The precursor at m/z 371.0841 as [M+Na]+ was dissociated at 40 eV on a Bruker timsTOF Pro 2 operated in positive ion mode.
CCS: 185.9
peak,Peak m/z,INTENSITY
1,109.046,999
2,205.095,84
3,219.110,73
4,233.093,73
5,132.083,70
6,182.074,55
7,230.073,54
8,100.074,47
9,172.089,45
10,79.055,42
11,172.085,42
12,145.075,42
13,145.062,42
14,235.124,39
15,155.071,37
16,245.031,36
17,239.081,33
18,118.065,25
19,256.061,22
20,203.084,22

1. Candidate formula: C17H17FN2O3S
2. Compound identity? 1-(4-fluorophenyl)-N-[2-(2-oxo-2,3-dihydro-1H-indol-1-yl)ethyl]methanesulfonamide
3. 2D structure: O=S(=O)(Cc1ccc(F)cc1)NCCN1C(=O)Cc2ccccc21
